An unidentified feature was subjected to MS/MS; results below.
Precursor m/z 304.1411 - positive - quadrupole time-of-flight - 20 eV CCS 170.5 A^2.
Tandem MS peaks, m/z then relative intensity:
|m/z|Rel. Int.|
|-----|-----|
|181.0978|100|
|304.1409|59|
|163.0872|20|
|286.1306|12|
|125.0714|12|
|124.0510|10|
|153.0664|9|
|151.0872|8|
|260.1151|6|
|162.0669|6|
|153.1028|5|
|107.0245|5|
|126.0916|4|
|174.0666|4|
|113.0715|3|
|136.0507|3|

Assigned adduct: [M+H]+. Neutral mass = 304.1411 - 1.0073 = 303.1338 Da.
29 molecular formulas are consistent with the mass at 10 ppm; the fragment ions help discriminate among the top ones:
C11H18FN5O4 -1.5 ppm, 95%
C14H17N5O3 +2.3 ppm, 100%
C12H22N3O4P -3.2 ppm, 95%
C9H18ClN9O +5.1 ppm, 95%
C11H21N5O3S -8.9 ppm, 92%
Of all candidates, C14H17N5O3 explains the product ions best (+2.3 ppm, RDBE 9).
Explained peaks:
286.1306 C14H16N5O2+, loss of water (H2O)
181.0978 C9H13N2O2+, loss of C5H5N3O
163.0872 C9H11N2O+, loss of C5H7N3O2
125.0714 C6H9N2O+, loss of C8H9N3O2
124.0510 C5H6N3O+, loss of C9H12N2O2
Annotation: n1cc(OC2COCC2NC(=O)c2cnccn2)cn1CC, C14H17N5O3
